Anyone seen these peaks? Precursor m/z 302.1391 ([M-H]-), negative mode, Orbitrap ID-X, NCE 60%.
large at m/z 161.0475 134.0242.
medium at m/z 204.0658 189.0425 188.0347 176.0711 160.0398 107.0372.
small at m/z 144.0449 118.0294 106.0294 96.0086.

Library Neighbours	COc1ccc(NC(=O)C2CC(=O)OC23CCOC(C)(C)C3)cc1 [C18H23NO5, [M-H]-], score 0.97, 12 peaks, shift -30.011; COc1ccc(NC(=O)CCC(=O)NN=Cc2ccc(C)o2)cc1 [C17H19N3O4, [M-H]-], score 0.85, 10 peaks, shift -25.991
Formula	C17H21NO4
Fragments	161.0475 C9H7NO2-, 134.0242 C7H4NO2-, 107.0372 C6H5NO-
Smiles	COc1ccc(NC(=O)C2CC(=O)OC23CCCCC3)cc1
Name	N-(4-methoxyphenyl)-2-oxo-1-oxaspiro[4.5]decane-4-carboxamide
